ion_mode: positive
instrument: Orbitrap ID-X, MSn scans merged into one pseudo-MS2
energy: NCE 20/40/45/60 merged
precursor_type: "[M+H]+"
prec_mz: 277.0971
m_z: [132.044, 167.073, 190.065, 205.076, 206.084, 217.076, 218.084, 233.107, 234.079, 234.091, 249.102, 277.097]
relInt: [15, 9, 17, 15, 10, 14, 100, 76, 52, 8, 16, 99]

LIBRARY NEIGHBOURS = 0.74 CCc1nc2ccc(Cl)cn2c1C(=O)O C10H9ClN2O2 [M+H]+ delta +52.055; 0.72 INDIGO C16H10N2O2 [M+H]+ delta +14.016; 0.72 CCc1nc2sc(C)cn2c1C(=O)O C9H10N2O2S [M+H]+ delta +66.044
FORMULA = C17H12N2O2
PRECURSOR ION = C17H13N2O2+
NEUTRAL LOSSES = CO (carbon monoxide) to 249.102
CLASS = Indoles and derivatives / N-alkylindoles
SMILES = Cn1c(O)c(C2=c3ccccc3=NC2=O)c2ccccc21
NAME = Meisoindigo
